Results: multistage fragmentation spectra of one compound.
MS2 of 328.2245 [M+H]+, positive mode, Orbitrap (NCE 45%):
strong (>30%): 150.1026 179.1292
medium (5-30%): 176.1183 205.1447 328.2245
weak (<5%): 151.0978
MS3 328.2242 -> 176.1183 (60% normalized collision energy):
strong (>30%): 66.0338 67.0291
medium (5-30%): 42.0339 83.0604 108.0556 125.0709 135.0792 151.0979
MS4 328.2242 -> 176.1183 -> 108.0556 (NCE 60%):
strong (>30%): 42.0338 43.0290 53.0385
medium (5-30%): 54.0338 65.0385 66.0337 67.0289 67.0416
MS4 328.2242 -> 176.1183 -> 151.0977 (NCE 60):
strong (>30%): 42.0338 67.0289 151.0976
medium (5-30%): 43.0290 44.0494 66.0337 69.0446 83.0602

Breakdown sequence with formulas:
C17H26N7+ -(C7H12N4)-> C10H14N3+ -(C5H8)-> C5H6N3+
Formula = C17H25N7
Smiles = CCNc1cc(C)nc(N2CCN(c3ncc(CC)cn3)CC2)n1
